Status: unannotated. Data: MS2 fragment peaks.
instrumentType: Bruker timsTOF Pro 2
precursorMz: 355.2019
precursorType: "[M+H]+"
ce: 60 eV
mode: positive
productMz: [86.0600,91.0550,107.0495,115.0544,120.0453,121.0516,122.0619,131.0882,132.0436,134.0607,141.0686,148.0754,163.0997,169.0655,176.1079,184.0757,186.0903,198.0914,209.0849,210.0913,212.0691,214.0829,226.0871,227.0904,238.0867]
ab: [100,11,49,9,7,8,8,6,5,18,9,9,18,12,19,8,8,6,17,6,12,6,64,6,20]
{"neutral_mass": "354.1943", "precursor_ion": "C21H27N2O3+", "fragments": "238.0867 C15H12NO2+; 226.0871 C14H12NO2+; 209.0849 C14H11NO+; 176.1079 C11H14NO+; 163.0997 C10H13NO+; 134.0607 C8H8NO+; 107.0495 C7H7O+; 86.0600 C4H8NO+", "diagnostic_ions": "107.0495 = hydroxybenzyl; 91.0550 = benzyl/tropylium", "formula": "C21H26N2O3", "rdbe": "10", "groups": "amide, aniline nitrogen, benzene ring", "smiles": "c1cc(CN2CC(C)(C)Oc3ccccc32)ccc1OCC(=O)NCC"}
